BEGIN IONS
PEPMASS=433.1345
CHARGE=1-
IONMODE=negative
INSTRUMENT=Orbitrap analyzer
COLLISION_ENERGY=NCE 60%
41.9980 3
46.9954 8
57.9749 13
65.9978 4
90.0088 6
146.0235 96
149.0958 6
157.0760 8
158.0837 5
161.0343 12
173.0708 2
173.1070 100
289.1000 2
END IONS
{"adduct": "[M-H]-", "formula": "C23H22N4O3S", "smiles": "CSc1nc(Oc2cc(C)cc(C(C)C)c2)cc(-n2[nH]c(=O)c3ccccc3c2=O)n1"}
